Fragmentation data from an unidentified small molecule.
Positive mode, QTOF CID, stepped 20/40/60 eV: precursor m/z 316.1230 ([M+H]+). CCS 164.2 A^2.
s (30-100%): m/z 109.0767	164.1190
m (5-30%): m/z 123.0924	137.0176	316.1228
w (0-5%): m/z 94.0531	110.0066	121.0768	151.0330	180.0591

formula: C15H17N5OS
smiles: c1ccc(-c2noc(C(C)N3CCc4c(ncn4C)C3)n2)s1
name: 5-(1-{1-methyl-1H,4H,5H,6H,7H-imidazo[4,5-c]pyridin-5-yl}ethyl)-3-(thiophen-2-yl)-1,2,4-oxadiazole
